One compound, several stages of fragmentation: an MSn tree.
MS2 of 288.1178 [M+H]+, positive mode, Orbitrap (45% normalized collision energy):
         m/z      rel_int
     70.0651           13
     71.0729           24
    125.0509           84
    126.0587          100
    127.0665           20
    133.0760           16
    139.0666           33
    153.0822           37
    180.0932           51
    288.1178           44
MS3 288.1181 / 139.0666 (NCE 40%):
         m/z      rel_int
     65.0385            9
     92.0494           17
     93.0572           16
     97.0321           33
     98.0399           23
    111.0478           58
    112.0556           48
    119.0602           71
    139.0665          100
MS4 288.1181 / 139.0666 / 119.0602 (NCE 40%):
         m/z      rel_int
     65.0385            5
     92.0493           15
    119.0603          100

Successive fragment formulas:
C12H19FN3O2S+, minus C5H11NO2S gives C7H8FN2+, minus FH gives C7H7N2+
1. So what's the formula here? C12H18FN3O2S
2. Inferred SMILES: C1CN(S(=O)(=O)CC)CC(C)N1c1ccncc1F
